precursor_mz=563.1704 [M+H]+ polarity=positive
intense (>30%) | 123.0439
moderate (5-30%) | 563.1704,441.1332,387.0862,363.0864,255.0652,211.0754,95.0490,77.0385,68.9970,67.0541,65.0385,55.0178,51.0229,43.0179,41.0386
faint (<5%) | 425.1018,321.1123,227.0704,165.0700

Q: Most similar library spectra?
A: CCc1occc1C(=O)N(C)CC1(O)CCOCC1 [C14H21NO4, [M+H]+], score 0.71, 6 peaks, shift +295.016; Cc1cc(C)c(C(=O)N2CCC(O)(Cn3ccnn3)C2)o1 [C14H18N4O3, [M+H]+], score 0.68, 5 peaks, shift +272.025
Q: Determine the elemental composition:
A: C34H26O8
Q: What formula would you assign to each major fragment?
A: 255.0652 C15H11O4+, 123.0439 C7H7O2+, 67.0541 C5H7+
Q: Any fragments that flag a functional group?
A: 77.0385 = phenyl
Q: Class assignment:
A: Phenylpropanoids and polyketides / 2-arylbenzofuran flavonoids
Q: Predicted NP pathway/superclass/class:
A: Shikimates and Phenylpropanoids > Isoflavonoids
Q: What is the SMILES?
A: CC1=CC2c3c(O)cc(-c4cc5ccc(O)cc5o4)cc3OC3(c4ccc(O)cc4O)Oc4cc(O)ccc4C(C1)C23
Q: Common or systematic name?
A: Albanol A
Q: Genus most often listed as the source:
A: Morus
Q: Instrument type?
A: Orbitrap ID-X, MSn scans merged into one pseudo-MS2
Q: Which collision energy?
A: NCE 20/40/45/60 merged
